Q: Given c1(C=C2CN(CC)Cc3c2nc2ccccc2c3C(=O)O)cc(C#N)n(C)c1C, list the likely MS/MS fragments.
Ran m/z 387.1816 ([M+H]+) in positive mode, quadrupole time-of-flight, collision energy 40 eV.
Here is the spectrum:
MZ = np.array([133.076,176.119,271.121,282.103,283.110,296.118,298.134,300.149,342.124])
abundance = np.array([100,32,10,14,19,28,40,10,50])
ann = ["","","","C19H12N3+","","C20H14N3+","C20H16N3+","C20H18N3+","C21H16N3O2+"]
Collision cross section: 204.0
